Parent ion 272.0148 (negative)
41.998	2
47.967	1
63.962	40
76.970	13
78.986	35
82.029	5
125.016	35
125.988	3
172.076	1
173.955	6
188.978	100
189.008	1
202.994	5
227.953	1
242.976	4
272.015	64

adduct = [M-H]-
formula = C11H12ClNO3S
smiles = CS(=O)(=O)c1cc(C(=O)NC2CC2)ccc1Cl
instrument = Orbitrap ID-X, MSn scans merged into one pseudo-MS2
collision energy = NCE 20/30/40/60 merged
